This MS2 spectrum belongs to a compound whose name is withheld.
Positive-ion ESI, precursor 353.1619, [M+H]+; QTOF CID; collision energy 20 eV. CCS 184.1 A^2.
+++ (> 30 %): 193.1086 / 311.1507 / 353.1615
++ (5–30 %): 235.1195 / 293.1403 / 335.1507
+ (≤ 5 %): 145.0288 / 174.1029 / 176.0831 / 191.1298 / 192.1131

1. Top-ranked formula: C19H20N4O3
2. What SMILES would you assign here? CC(=O)Nc1c[nH]nc1C1CCCN(C(=O)c2cc3ccccc3o2)C1
3. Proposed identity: N-{3-[1-(1-benzofuran-2-carbonyl)piperidin-3-yl]-1H-pyrazol-4-yl}acetamide
